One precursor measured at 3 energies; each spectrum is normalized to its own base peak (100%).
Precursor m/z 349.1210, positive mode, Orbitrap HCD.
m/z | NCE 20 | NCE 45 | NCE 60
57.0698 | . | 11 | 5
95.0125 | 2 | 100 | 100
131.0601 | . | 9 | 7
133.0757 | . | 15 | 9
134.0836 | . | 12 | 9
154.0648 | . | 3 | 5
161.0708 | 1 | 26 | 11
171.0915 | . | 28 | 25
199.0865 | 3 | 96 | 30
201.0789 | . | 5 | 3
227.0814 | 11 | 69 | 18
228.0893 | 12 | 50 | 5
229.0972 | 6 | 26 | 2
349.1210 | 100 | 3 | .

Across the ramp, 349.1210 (C17H21N2O4S+) is the base peak at the low end and 95.0125 (C5H3O2+) at the high end.
Question: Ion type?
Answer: [M+H]+
Question: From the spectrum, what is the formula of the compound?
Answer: C17H20N2O4S
Question: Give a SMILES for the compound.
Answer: CC(C)CS(=O)(=O)Nc1ccc2c(c1)N(C(=O)c1ccco1)CC2
